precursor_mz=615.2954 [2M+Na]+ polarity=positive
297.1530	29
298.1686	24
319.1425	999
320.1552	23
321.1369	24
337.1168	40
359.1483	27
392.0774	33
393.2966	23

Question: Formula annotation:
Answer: C18H20N2O2
Question: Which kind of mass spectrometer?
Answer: Bruker timsTOF Pro 2
Question: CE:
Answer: stepped 20/40/60 eV
Question: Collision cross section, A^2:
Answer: 268.4
